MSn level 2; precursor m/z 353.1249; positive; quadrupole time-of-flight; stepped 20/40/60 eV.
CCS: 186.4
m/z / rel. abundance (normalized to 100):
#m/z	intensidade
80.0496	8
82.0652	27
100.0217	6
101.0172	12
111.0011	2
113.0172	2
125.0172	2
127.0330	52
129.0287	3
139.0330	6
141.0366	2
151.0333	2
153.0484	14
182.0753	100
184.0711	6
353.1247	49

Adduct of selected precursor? [M+H]+. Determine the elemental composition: C16H18F2N4OS. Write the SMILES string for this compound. O=C(CCN1CCN(c2nccs2)CC1)Nc1ccc(F)c(F)c1.
